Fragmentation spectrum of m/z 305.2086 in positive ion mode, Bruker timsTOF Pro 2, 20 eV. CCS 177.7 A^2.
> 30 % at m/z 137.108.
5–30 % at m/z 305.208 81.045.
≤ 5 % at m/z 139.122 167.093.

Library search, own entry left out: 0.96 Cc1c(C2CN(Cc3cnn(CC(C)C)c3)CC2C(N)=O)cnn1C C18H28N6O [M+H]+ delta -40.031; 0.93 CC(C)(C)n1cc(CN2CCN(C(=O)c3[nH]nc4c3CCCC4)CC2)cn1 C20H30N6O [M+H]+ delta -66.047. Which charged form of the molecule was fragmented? [M+H]+. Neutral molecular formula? C15H24N6O. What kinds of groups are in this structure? methoxy, tertiary amine, pyrrolidine, pyrazole. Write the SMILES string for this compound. COC1CN(Cc2cnn(CC(C)C)c2)CC1c1c[nH]nn1. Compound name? 4-[(3S,4S)-4-methoxy-1-{[1-(2-methylpropyl)-1H-pyrazol-4-yl]methyl}pyrrolidin-3-yl]-1H-1,2,3-triazole.
